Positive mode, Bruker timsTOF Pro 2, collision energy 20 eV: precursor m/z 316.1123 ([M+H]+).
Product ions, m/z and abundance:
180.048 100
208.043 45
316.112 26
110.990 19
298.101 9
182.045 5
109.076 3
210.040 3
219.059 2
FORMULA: C16H17N3O2S
SMILES: s1cccc1C(=O)N1CCCC1C(=O)Nc1cc(C)ccn1
